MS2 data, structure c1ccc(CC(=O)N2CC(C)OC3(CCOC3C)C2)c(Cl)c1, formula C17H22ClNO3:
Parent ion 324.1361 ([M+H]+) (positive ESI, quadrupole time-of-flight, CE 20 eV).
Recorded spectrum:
88.076	55
97.065	999
125.016	44
154.123	97
172.134	134
210.068	78
228.079	148
240.079	61
280.110	22
324.137	593
CCS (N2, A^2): 173.9
